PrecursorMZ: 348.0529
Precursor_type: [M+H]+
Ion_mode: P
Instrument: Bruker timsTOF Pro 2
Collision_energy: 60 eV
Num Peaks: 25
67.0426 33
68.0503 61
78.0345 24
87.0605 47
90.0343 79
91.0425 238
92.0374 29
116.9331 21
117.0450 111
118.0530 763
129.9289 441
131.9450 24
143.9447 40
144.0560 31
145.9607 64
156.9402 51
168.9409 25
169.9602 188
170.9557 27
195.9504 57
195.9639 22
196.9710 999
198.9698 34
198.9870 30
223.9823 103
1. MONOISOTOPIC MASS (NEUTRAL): 347.0445
2. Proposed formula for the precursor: C13H17BrF2N3O+
3. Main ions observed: 196.9710 C7H6BrN2+; 118.0530 C7H6N2+; 117.0450 C7H5N2+
4. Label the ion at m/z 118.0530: C7H6N2+
5. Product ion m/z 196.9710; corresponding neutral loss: C6H11F2NO
6. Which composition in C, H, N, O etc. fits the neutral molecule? C13H16BrF2N3O
7. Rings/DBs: 6
8. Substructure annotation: amide; pyrimidine; aryl bromide
9. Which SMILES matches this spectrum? CC(F)(F)C(C)(C)NC(=O)c1nc(C2CC2)ncc1Br
10. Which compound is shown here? 5-bromo-2-cyclopropyl-N-(3,3-difluoro-2-methylbutan-2-yl)pyrimidine-4-carboxamide
